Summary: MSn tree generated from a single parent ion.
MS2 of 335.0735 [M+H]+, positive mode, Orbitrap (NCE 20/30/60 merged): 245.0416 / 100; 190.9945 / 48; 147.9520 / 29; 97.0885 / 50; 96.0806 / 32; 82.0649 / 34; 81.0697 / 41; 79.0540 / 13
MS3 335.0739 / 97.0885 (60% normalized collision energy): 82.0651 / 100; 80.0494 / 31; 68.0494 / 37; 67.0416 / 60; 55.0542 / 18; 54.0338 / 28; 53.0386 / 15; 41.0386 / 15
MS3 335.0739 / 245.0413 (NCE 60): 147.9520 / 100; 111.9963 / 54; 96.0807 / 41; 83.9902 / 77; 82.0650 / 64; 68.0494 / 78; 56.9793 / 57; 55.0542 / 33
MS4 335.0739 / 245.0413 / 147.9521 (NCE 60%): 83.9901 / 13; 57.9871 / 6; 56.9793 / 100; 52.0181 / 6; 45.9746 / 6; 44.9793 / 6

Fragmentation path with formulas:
C12H19N2O5S2+, minus C6H8NO5S2 gives C6H11N+
C12H19N2O5S2+, minus C3H6O3 gives C9H13N2O2S2+, minus C6H11N gives C3H2NO2S2+
FORMULA: C12H18N2O5S2
SMILES: C1(COCC)CCCN(S(=O)(=O)c2csnc2C(=O)O)C1
